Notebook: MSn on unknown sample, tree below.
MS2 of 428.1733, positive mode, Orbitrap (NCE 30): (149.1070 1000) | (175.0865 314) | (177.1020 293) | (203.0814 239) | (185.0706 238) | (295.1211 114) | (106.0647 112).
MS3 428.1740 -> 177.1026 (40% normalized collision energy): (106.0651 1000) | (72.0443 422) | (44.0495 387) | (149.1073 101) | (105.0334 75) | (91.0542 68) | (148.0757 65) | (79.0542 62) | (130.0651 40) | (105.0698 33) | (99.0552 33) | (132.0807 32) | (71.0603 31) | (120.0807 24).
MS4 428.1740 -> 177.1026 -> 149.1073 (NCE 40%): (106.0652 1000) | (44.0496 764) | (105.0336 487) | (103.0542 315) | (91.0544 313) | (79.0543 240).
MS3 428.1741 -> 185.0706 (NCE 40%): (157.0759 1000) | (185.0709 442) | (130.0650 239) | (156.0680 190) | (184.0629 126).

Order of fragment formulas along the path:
C23H27ClN3O3+ -(C13H14ClNO2)-> C10H13N2O+ -(CO)-> C9H13N2+
C23H27ClN3O3+ -(C12H18ClNO2)-> C11H9N2O+
ADDUCT: [M+H]+
FORMULA: C23H26ClN3O3
SMILES: O=C1NCCN(C(=O)NCC2(c3cccc(Cl)c3)CCOCC2)C1c1ccccc1
